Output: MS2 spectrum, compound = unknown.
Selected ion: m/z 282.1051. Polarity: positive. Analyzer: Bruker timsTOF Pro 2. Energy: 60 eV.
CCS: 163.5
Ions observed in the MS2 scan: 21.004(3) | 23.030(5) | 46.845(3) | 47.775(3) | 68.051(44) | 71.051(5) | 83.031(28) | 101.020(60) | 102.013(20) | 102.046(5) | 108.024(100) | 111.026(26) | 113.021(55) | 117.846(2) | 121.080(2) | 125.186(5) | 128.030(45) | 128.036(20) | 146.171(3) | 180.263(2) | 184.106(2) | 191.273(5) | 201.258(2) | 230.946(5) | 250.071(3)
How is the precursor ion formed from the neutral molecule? [M+H]+
Provide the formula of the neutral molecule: C13H13F2N3O2
Substructures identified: amide; nitrile; benzene ring; aryl fluoride
Proposed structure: CC(CC#N)N(C)C(=O)C(=O)Nc1cc(F)cc(F)c1
